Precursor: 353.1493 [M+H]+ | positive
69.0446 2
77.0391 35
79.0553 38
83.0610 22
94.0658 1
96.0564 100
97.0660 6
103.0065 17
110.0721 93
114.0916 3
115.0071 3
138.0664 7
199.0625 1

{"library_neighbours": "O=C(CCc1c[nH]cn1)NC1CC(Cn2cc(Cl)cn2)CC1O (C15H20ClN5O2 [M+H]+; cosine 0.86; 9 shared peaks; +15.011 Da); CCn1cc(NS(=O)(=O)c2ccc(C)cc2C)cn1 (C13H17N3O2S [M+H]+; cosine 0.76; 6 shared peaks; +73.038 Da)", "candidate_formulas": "C15H21ClN6O2 (+1.6 ppm), C21H21FN2S (+3.1 ppm), C19H25ClO4 (-6.0 ppm), C12H22ClF5N4 (-9.3 ppm); 76 CHNOPSFCl formulas within 10 ppm", "formula": "C15H21ClN6O2", "fragments": "110.0721 C5H8N3+, 96.0564 C4H6N3+, 83.0610 C4H7N2+, 79.0553 C6H7+, 77.0391 C6H5+", "smiles": "Cn1ncc(CCC(=O)NC2CC(Cn3cc(Cl)cn3)CC2O)n1", "instrument": "Bruker timsTOF Pro 2", "collision_energy": "60 eV", "ccs": "183.2"}
